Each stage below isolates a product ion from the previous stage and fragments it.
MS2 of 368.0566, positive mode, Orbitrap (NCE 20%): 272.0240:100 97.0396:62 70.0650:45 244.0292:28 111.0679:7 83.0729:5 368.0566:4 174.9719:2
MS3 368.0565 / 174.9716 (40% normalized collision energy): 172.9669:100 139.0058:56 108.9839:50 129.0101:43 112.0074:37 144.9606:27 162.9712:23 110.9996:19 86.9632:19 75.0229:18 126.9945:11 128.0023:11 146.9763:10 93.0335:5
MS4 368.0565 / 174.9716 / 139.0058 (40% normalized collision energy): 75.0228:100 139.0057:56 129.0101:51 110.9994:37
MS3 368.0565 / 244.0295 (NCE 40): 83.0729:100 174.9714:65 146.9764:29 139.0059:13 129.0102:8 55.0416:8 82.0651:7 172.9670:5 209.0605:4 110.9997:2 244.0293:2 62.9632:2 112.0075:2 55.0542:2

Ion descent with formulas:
C16H16Cl2N3O3+, minus C9H11N3O2 gives C7H5Cl2O+
C16H16Cl2N3O3+, minus C5H4N2O2 gives C11H12Cl2NO+
1. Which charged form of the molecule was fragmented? [M+H]+
2. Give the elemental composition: C16H15Cl2N3O3
3. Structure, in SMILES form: c1cncnc1OC1CCN(C(=O)COc2ccc(Cl)cc2Cl)C1
